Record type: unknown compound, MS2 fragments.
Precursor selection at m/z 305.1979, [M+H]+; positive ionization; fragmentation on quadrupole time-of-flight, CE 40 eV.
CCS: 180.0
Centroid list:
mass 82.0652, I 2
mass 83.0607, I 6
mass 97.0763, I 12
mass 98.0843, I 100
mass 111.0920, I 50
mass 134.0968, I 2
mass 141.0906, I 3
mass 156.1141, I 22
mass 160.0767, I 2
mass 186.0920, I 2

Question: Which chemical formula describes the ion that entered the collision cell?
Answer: C16H25N4O2+
Question: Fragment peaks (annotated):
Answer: 156.1141 C7H14N3O+, 111.0920 C6H11N2+, 98.0843 C5H10N2+, 97.0763 C5H9N2+, 83.0607 C4H7N2+
Question: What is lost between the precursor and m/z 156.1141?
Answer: C9H11NO
Question: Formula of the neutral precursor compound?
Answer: C16H24N4O2
Question: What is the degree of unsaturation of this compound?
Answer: 7
Question: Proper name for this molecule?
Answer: 2-[4-(carbamoylmethyl)piperazin-1-yl]-N-(3-ethylphenyl)acetamide
Question: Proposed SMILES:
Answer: CCc1cccc(NC(=O)CN2CCN(CC(N)=O)CC2)c1
